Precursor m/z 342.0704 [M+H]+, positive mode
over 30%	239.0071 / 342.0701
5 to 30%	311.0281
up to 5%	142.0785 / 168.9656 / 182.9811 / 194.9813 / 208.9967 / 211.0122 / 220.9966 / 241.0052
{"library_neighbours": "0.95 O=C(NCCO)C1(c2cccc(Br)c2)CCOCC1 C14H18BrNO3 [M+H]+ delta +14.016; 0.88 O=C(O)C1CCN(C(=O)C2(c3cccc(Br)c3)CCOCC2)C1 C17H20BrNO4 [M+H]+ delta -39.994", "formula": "C15H20BrNO3", "neutral_losses": "CH5N (methylamine) to 311.0281", "groups": "amide; alcohol; benzene ring; aryl bromide", "name": "4-(3-bromophenyl)-N-(2-hydroxyethyl)-N-methyloxane-4-carboxamide", "smiles": "CN(CCO)C(=O)C1(c2cccc(Br)c2)CCOCC1", "instrument": "Bruker timsTOF Pro 2", "collision_energy": "20 eV", "ccs": "166.6"}
